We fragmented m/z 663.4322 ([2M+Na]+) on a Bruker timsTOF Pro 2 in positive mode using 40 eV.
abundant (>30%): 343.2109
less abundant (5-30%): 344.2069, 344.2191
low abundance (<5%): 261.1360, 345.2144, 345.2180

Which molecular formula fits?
C17H28N4O2
Propose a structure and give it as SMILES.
Cc1c(NC(=O)C2CCN(C)C2)c(=O)n(C2CCCCC2)n1C
